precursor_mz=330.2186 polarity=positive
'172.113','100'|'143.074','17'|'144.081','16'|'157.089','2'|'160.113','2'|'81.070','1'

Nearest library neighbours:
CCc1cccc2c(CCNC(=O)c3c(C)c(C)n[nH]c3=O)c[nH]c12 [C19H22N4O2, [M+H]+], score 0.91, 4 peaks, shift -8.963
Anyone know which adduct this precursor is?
[M+H]+
Formula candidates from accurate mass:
C11H29ClFN7O (+2.2 ppm), C19H27N3O2 (+3.0 ppm), C13H29F2N3O4 (-3.9 ppm), C14H27F4N3O (+7.0 ppm); 19 CHNOPSFCl formulas within 10 ppm
Determine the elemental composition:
C19H27N3O2
Product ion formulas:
172.113 C12H14N+; 144.081 C10H10N+; 143.074 C10H9N+
In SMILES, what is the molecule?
CCc1cccc2c(CCNC(=O)NC3CCC(O)CC3)c[nH]c12
Proper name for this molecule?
3-[2-(7-ethyl-1H-indol-3-yl)ethyl]-1-(4-hydroxycyclohexyl)urea
Instrument:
Bruker timsTOF Pro 2
Which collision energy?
40 eV
CCS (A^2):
181.7
